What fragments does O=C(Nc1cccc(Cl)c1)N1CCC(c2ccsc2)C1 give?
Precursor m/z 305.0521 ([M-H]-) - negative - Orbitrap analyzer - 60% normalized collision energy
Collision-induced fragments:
moz: [126.0108,151.9900,41.9980,109.0111,116.0134]
intensity: [100,76,56,30,26]
ion: [null,null,"CNO-","C6H5S-",null]
